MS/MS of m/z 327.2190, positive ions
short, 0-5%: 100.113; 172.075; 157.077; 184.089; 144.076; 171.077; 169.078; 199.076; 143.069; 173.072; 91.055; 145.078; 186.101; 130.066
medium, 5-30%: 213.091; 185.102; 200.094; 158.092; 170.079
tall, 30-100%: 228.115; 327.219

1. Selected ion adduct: [M+H]+
2. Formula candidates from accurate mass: C17H31N2O2P (-1.8 ppm), C9H27FN10S (-2.3 ppm), C18H31ClN2O (-2.4 ppm), C19H26N4O (+3.3 ppm); 19 CHNOPSFCl formulas within 10 ppm
3. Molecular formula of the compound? C19H26N4O
4. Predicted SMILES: CCc1c(NC(=O)N2CCCCCC2)cnn1-c1cccc(C)c1
5. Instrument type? Bruker timsTOF Pro 2
6. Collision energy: 20/40/60 eV combined
7. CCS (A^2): 187.4
